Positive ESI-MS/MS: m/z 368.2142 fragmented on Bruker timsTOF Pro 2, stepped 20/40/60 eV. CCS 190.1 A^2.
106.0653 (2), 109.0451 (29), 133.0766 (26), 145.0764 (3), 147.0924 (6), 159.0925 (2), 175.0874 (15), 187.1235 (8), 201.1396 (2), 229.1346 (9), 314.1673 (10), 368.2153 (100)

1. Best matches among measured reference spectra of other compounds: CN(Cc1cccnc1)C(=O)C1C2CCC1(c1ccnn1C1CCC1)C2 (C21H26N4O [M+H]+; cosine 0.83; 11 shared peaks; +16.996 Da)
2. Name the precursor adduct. [M+H]+
3. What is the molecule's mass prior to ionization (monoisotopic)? 367.2060
4. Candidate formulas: C16H34ClN3O2S (+2.4 ppm), C22H26FN3O (+2.5 ppm), C22H29N3S (-3.5 ppm); 35 CHNOPSFCl formulas within 10 ppm
5. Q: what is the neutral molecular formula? C22H26FN3O
6. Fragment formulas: 314.1673 C18H21FN3O+; 229.1346 C14H17N2O+; 187.1235 C12H15N2+; 175.0874 C10H11N2O+; 109.0451 C7H6F+
7. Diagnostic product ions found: 109.0451 = fluorobenzyl
8. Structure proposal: CN(Cc1ccc(F)cc1)C(=O)C1C2CCC1(c1ccnn1C1CCC1)C2
